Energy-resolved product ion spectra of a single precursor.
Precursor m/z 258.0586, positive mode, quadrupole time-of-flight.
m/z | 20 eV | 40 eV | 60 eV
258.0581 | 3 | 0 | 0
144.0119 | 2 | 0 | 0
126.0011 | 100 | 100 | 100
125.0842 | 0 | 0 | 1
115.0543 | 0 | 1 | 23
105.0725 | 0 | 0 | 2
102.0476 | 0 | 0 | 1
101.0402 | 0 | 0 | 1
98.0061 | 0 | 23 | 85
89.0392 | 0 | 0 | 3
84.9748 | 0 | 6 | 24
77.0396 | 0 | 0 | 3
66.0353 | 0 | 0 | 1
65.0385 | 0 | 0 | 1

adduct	[M+H-NH3]+
fragments	126.0011 C5H4NOS+, 115.0543 C9H7+, 98.0061 C4H4NS+
formula	C14H14N2O2S
smiles	Cc1nc(C(=O)NC2CCc3c(O)cccc32)cs1
